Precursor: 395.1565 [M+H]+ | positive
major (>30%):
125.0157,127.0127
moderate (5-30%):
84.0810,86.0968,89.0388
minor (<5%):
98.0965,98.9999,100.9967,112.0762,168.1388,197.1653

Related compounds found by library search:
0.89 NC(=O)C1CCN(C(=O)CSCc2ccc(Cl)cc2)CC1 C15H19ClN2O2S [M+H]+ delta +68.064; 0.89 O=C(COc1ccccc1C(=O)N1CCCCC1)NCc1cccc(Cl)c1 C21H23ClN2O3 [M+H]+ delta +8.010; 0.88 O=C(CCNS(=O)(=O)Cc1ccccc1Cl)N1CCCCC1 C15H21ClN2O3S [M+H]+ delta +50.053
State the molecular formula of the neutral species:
C20H27ClN2O2S
What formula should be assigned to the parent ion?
C20H28ClN2O2S+
Which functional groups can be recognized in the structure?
amide, thioether, benzene ring, piperidine, aryl chloride
Structure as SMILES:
O=C(CSCc1ccc(Cl)cc1)N1CCCC(C(=O)N2CCCCC2)C1
Instrument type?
Bruker timsTOF Pro 2
Which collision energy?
60 eV
CCS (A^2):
189.0
